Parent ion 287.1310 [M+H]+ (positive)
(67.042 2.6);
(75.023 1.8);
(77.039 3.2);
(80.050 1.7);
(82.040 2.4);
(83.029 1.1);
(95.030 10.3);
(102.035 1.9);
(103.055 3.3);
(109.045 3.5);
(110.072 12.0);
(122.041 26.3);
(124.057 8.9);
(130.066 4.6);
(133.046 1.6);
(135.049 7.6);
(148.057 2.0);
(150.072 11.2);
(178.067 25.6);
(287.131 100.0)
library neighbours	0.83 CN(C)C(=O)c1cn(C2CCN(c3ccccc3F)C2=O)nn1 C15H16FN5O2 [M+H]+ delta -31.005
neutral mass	286.1230
formula	C15H15FN4O
precursor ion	C15H16FN4O+
fragments	178.067 C10H9FNO+; 150.072 C9H9FN+; 135.049 C8H6FN+; 124.057 C7H7FN+; 122.041 C7H5FN+; 109.045 C7H6F+; 95.030 C6H4F+; 77.039 C6H5+
rdbe	10
smiles	O=C1C(n2cc(C3CC3)nn2)CCN1c1ccccc1F
instrument	Bruker timsTOF Pro 2
collision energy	stepped 20/40/60 eV
ccs	168.4
